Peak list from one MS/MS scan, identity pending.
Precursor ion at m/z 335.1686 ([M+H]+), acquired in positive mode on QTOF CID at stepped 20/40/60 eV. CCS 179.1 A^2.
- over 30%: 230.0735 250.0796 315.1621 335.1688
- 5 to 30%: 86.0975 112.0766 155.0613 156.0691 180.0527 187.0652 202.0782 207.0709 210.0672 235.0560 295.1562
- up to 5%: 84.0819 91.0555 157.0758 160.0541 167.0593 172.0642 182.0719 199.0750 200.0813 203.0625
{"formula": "C17H20F2N4O", "smiles": "Cc1ccccc1-n1ncc(NC(=O)N2CCCCC2)c1C(F)F"}
